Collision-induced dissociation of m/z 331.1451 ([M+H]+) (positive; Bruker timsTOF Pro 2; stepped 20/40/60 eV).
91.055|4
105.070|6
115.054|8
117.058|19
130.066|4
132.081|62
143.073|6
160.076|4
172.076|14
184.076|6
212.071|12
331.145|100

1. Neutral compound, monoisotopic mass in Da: 330.1368
2. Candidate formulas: C11H19FN8OS (-2.5 ppm), C21H18N2O2 (+3.0 ppm), C16H24FO4P (-5.5 ppm), C12H26O8S (+9.0 ppm); 58 CHNOPSFCl formulas within 10 ppm
3. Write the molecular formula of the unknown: C21H18N2O2
4. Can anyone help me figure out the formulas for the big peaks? 212.071 C13H10NO2+, 172.076 C11H10NO+, 132.081 C9H10N+, 117.058 C8H7N+, 105.070 C8H9+
5. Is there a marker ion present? 91.055 = benzyl/tropylium
6. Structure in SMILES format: O=C(COc1ccc(-c2ccccc2)nc1)N1CCc2ccccc21
